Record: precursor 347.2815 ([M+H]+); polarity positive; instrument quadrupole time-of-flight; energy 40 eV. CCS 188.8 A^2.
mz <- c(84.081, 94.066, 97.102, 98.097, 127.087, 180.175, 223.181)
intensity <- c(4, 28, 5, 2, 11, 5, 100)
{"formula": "C20H34N4O", "smiles": "CN(Cc1cccn1C)C(=O)NC1CCN(CC2CCCCC2)CC1", "name": "1-[1-(cyclohexylmethyl)piperidin-4-yl]-3-methyl-3-[(1-methyl-1H-pyrrol-2-yl)methyl]urea"}
